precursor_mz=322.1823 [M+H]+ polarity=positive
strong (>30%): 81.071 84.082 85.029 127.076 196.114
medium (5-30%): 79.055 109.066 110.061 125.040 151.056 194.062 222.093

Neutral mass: 321.1740. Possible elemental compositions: C18H24FNO3 (+3.1 ppm), C15H28FNO3S (-7.4 ppm), C11H21F2N7O2 (+7.9 ppm); 21 CHNOPSFCl formulas within 10 ppm. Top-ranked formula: C18H24FNO3. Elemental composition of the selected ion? C18H25FNO3+. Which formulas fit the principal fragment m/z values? 127.076 C7H11O2+; 85.029 C4H5O2+; 84.082 C5H10N+. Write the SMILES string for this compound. O=C(CCC1CCCO1)N1CCC(Oc2ccc(F)cc2)CC1. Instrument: Bruker timsTOF Pro 2. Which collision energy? 40 eV. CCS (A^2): 181.1.
